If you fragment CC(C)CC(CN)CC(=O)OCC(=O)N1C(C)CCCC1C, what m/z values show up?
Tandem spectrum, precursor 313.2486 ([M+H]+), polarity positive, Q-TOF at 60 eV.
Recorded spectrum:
76.0398		56
83.0861		133
95.0860		46
97.1021		40
98.0614		22
102.0558		58
112.1127		244
114.1283		96
124.1120		30
126.1284		41
142.1234		1000
172.1335		168
Ion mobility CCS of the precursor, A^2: 183.1
